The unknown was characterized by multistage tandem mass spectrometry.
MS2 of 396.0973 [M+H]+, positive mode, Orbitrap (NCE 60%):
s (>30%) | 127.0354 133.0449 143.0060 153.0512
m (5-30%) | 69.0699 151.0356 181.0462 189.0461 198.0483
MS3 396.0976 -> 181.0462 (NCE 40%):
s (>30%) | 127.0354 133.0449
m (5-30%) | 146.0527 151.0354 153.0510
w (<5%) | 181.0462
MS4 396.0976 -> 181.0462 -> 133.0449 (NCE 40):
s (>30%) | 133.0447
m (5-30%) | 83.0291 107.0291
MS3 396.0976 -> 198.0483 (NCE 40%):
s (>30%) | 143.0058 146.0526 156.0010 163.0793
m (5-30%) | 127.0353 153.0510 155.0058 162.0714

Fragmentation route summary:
C20H18ClF3NO2+ -(C10H11ClFNO)-> C10H7F2O+ -(CHFO)-> C9H6F+
C20H18ClF3NO2+ -(C10H8F2O2)-> C10H10ClFN+
{"formula": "C20H17ClF3NO2", "smiles": "O=C(NC1CCOC1c1ccc(Cl)c(F)c1)C1CC1c1c(F)cccc1F"}
